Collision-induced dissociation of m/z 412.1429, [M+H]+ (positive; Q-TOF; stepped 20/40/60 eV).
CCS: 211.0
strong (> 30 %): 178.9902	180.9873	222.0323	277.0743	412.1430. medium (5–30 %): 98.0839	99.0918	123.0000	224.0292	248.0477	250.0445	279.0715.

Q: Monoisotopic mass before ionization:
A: 411.1350
Q: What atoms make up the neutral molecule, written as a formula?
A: C22H22ClN3O3
Q: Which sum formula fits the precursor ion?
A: C22H23ClN3O3+
Q: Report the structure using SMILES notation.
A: Cc1ccc(NC(=O)CN2CCN(C(=O)c3cc4cc(Cl)ccc4o3)CC2)cc1
